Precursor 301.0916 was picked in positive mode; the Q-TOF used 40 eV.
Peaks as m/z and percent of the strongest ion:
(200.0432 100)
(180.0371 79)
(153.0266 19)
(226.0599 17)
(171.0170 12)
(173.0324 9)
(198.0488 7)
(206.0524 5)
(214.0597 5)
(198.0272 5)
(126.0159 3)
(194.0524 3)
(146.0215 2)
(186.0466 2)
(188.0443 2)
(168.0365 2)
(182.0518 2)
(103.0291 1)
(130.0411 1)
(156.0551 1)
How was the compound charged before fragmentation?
[M+H]+
Q: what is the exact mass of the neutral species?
300.0834
Precursor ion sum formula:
C12H12F3N4O2+
Major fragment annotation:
206.0524 C10H6F2N3+, 200.0432 C8H5F3N3+, 180.0371 C8H4F2N3+, 173.0324 C7H4F3N2+, 171.0170 C7H2F3N2+
Determine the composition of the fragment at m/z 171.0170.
C7H2F3N2+
What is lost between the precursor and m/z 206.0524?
C2H6FNO2
Chemical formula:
C12H11F3N4O2
Unsaturation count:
8
Identify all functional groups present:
amide, aniline nitrogen, nitrile, pyridine, trifluoromethyl
SMILES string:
FC(F)(F)c1ccc(C#N)c(N2CC(OCC(N)=O)C2)n1
